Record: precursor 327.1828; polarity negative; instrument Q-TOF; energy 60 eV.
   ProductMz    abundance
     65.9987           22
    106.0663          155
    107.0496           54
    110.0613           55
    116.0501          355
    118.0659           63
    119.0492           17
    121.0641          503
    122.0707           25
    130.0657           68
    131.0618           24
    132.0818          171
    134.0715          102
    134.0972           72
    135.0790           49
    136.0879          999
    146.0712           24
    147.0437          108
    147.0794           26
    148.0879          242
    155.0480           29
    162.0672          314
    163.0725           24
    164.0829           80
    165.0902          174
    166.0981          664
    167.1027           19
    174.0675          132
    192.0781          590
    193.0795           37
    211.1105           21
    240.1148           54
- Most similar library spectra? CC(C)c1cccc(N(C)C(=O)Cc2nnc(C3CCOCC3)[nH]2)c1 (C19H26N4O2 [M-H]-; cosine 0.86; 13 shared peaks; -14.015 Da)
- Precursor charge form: [M-H]-
- Possible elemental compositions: C9H26FN8O2P (+0.1 ppm), C18H24N4O2 (+0.5 ppm), C11H21FN10O (+5.2 ppm), C16H23F3N4 (+7.9 ppm); 30 CHNOPSFCl formulas within 10 ppm
- Elemental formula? C18H24N4O2
- What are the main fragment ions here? 192.0781 C9H10N3O2-; 166.0981 C8H12N3O-; 162.0672 C8H8N3O-; 148.0879 C8H10N3-; 136.0879 C7H10N3-; 132.0818 C9H10N-; 116.0501 C8H6N-; 106.0663 C7H8N-
- Give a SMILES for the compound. CCN(C(=O)Cc1nnc(C2CCOCC2)[nH]1)c1ccccc1C
